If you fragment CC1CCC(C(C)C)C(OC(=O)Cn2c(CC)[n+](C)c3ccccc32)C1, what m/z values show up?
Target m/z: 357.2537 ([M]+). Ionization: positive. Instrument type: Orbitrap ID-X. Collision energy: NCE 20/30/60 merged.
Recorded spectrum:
145.076 [4]
160.100 [5]
173.108 [5]
174.115 [3]
191.082 [3]
204.090 [5]
219.113 [100]
357.254 [11]
